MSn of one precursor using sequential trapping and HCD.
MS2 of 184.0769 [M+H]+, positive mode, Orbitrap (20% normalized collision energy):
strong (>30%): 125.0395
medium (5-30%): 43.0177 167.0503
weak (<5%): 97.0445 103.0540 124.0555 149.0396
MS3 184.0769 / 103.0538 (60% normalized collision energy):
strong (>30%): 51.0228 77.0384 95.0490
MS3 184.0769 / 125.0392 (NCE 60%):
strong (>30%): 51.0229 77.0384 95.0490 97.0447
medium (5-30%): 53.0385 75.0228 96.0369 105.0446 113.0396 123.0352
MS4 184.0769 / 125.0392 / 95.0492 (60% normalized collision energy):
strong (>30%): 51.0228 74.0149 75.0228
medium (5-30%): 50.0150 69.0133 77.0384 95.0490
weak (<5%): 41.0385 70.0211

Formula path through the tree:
C9H11FNO2+, minus CH4FNO2 gives C8H7+
C9H11FNO2+, minus C2H5NO gives C7H6FO+
formula: C9H10FNO2
smiles: NC(CC(=O)O)c1cccc(F)c1
